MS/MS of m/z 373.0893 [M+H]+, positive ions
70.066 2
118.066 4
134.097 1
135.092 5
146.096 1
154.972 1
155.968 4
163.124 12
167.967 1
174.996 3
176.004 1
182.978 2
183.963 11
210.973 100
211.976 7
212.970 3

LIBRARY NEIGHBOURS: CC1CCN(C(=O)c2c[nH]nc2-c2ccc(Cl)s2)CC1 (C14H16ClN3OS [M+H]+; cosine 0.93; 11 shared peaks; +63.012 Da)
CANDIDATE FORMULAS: C13H14F2N6O3S (+1.1 ppm), C18H17ClN4OS (+2.3 ppm), C12H13F5N4O4 (-9.9 ppm); 162 CHNOPSFCl formulas within 10 ppm
FORMULA: C18H17ClN4OS
PRECURSOR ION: C18H18ClN4OS+
FRAGMENTS: 210.973 C8H4ClN2OS+; 163.124 C10H15N2+; 135.092 C8H11N2+; 118.066 C8H8N+
DIAGNOSTIC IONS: 70.066 = pyrrolinium (proline/pyrrolidine immonium)
GROUPS: amide; aniline nitrogen; benzene ring; pyrrolidine; thiophene; pyrazole; aryl chloride
SMILES: O=C(c1c[nH]nc1-c1ccc(Cl)s1)N1CCC(Nc2ccccc2)C1
NAME: 1-[3-(5-chlorothiophen-2-yl)-1H-pyrazole-4-carbonyl]-N-phenylpyrrolidin-3-amine
INSTRUMENT: Bruker timsTOF Pro 2
COLLISION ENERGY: 40 eV
CCS: 184.9
